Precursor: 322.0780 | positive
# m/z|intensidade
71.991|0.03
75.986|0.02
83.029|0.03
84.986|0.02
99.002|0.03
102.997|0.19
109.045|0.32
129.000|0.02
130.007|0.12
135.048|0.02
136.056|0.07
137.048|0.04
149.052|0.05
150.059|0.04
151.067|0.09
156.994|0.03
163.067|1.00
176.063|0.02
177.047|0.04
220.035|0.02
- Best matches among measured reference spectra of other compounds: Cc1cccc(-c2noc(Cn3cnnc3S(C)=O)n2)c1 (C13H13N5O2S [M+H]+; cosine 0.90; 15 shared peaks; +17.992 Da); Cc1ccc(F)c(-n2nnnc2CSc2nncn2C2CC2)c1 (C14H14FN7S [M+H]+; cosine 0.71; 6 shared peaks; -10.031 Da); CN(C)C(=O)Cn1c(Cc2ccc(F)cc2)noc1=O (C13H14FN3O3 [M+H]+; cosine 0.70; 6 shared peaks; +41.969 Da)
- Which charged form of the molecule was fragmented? [M+H]+
- Identify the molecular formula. C13H12FN5O2S
- Fragment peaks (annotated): 177.047 C9H6FN2O+; 163.067 C9H8FN2+; 151.067 C8H8FN2+; 149.052 C8H6FN2+; 130.007 C3H4N3OS+; 109.045 C7H6F+
- Is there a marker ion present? 109.045 = fluorobenzyl
- Predicted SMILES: Cc1ccc(-c2noc(Cn3cnnc3S(C)=O)n2)cc1F
- Which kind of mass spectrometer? Bruker timsTOF Pro 2
- Energy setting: 40 eV
- Collision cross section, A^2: 181.8
